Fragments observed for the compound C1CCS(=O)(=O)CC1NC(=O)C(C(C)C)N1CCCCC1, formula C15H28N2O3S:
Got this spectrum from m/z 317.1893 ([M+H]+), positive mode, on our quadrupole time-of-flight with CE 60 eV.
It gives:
strong (>30%): 110.097 140.144
medium (5-30%): 84.081 125.121
weak (<5%): 69.070 98.096 119.061 124.113
